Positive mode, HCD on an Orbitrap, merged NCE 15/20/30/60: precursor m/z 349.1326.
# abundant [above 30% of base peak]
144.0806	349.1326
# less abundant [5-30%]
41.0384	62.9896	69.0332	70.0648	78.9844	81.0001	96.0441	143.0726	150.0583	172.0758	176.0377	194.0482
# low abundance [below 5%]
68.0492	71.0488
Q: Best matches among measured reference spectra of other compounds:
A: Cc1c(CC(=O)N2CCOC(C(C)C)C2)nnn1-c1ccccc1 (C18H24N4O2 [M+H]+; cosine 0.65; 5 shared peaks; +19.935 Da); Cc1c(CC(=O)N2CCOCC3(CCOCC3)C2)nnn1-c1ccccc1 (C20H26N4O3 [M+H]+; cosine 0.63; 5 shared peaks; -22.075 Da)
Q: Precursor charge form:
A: [M+H]+
Q: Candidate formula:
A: C16H20N4O3S
Q: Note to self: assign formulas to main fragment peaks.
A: 176.0377 C6H10NO3S+, 150.0583 C5H12NO2S+, 81.0001 CH5O2S+, 69.0332 C4H5O+, 62.9896 CH3OS+
Q: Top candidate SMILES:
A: Cc1c(CC(=O)N2CCC(S(C)(=O)=O)C2)nnn1-c1ccccc1
